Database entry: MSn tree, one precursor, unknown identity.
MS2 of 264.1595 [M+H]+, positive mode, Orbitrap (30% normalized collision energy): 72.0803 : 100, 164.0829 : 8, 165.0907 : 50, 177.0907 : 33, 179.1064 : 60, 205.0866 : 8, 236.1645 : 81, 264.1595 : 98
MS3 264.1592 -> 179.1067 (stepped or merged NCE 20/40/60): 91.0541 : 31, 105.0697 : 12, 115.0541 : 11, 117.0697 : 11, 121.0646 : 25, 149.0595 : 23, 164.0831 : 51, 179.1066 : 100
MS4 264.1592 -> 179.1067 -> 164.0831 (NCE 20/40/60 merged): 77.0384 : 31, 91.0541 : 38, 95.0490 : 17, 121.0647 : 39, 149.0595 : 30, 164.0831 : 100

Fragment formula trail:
C15H22NO3+ -(C4H7NO)-> C11H15O2+ -(CH3)-> C10H12O2+
Which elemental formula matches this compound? C15H21NO3. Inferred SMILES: c1c2c(cc(OC)c1OC)CCN(CCC)C(=O)C2.
